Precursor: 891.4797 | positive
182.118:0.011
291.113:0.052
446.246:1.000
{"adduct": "[2M+H]+", "neutral_mass": "445.2365", "formula": "C27H31N3O3", "fragments": "446.246 C27H32N3O3+; 291.113 C18H15N2O2+", "name": "2-[1-benzyl-3-(4-methoxyphenyl)-1H-pyrazole-4-carbonyl]-9-oxa-2-azaspiro[5.5]undecane", "smiles": "c1(-c2ccc(OC)cc2)nn(Cc2ccccc2)cc1C(=O)N1CCCC2(CCOCC2)C1", "instrument": "Bruker timsTOF Pro 2", "collision_energy": "stepped 20/40/60 eV", "ccs": "288.9"}
